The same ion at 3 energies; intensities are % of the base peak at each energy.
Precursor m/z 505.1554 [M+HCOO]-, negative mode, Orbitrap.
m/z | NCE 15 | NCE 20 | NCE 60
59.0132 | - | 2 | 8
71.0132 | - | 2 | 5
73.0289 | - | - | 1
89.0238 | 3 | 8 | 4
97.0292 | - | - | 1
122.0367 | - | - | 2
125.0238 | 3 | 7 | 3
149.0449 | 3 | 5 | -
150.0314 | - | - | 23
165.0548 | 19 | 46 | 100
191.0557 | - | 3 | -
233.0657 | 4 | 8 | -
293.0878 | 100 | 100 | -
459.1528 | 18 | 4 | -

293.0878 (C11H17O9-) is most intense at low collision energy but is overtaken by 165.0548 (C9H9O3-) at high collision energy.
- Annotate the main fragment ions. 459.1528 C20H27O12-, 293.0878 C11H17O9-, 165.0548 C9H9O3-, 150.0314 C8H6O3-
- Identify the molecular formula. C20H28O12
- Based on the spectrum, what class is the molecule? Organic oxygen compounds / Organooxygen compounds
- Structure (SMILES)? COc1ccc(C(C)=O)c(OC2OC(COC3OCC(O)(CO)C3O)C(O)C(O)C2O)c1
- Exam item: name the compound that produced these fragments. Apiopaeonoside
- Occurs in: Paeonia suffruticosa
